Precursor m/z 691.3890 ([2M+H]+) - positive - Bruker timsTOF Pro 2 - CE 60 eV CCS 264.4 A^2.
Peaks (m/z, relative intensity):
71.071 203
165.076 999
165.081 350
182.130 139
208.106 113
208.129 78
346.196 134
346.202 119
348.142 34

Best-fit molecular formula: C16H23N7O2
Q: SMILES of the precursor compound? n1c(C2CCCN2C(=O)Nc2cnc(N(C)C)nc2)noc1C(C)C
